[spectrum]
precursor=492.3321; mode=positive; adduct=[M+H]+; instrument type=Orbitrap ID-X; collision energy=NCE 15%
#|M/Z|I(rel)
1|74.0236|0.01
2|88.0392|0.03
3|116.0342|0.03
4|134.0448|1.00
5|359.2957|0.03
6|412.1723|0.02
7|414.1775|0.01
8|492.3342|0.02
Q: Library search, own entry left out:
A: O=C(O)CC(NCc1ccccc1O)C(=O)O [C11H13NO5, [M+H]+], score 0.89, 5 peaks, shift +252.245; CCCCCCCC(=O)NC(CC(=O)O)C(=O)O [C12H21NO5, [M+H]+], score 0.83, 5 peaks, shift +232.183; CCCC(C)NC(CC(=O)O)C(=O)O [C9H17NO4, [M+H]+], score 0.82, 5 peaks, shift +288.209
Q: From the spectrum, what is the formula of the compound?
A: C28H45NO6
Q: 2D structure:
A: CC(CCC(=O)O)C1CCC2C3CCC4CC(OC(=O)C(N)CC(=O)O)CCC4(C)C3CCC12C
Q: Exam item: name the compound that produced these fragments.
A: alpha-2,3-sialyltransferase-IN-1
